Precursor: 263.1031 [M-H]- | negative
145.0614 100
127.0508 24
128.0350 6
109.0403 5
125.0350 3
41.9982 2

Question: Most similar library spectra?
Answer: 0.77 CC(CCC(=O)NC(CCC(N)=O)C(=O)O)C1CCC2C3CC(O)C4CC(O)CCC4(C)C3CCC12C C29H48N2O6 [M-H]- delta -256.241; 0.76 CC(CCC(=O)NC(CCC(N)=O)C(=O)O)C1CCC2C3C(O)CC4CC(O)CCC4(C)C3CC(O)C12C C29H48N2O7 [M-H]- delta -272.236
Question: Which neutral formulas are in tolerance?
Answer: C7H17N6O3P (+1.5 ppm), C13H16N2O4 (-2.4 ppm), C14H17FN2S (+2.8 ppm), C13H22ClFS (-4.2 ppm), C13H19ClF2O (+4.3 ppm); 9 CHNOPSFCl formulas within 5 ppm
Question: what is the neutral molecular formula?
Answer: C13H16N2O4
Question: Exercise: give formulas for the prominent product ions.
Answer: 145.0614 C5H9N2O3-, 128.0350 C5H6NO3-, 127.0508 C5H7N2O2-
Question: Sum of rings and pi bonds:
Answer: 7
Question: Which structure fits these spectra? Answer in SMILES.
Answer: NC(=O)CCC(NC(=O)Cc1ccccc1)C(=O)O
Question: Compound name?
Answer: Phenylacetylglutamine
Question: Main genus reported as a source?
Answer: Homo
Question: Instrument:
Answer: Orbitrap ID-X
Question: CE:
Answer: 30% (normalized)
